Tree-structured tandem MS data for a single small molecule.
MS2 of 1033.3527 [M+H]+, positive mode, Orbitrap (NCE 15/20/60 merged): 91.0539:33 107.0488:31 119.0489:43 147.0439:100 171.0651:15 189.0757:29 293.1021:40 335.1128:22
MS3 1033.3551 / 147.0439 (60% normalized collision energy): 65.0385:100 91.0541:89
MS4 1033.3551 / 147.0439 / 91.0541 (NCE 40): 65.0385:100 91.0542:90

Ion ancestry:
C49H61O24+, minus C40H54O22 gives C9H7O2+, minus C2O2 gives C7H7+
Formula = C49H60O24
Class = Flavonoids / Flavonoid glycosides
Smiles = CC(=O)OC1C(OC2C(C)OC(Oc3cc(O)c(C4OCC(O)C(O)C4OC4OC(C)C(O)C(O)C4O)c(O)c3C(=O)CCc3ccc(O)cc3)C(OC(=O)C=Cc3ccc(O)cc3)C2O)OC(C)C(O)C1O
